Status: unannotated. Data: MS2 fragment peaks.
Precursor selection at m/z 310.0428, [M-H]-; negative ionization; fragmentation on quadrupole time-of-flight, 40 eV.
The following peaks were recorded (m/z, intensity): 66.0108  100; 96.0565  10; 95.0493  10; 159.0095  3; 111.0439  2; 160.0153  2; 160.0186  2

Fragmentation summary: 96.0565 C4H6N3-. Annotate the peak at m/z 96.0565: C4H6N3-. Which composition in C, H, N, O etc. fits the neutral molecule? C13H14ClN3O2S. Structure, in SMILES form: c1(CC)nnc(S(=O)(=O)C2CCc3c(Cl)cccc32)[nH]1.
